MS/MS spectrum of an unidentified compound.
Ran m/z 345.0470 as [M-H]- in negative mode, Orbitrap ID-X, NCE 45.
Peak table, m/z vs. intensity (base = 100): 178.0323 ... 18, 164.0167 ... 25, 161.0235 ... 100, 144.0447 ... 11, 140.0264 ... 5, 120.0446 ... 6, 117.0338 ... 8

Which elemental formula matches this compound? C17H15ClN2O2S
Proposed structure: c1cc2sc(C)cc2c(=O)n1CC(=O)Nc1cc(Cl)ccc1C
